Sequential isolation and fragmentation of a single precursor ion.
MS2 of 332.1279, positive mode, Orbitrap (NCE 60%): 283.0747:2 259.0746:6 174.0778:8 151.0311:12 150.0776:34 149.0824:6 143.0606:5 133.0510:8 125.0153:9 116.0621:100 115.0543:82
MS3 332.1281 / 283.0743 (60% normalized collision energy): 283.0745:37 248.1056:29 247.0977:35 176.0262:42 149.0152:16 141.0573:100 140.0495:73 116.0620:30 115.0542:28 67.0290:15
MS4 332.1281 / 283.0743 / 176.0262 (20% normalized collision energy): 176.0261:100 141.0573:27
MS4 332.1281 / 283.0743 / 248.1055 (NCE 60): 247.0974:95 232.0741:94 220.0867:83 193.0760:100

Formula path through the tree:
C16H19ClN5O+, minus CH7NO gives C15H12ClN4+, minus Cl gives C15H12N4+
1. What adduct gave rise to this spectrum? [M+H]+
2. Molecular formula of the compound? C16H18ClN5O
3. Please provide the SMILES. COC(C)(CNc1ncnc2c1cnn2C)c1cccc(Cl)c1
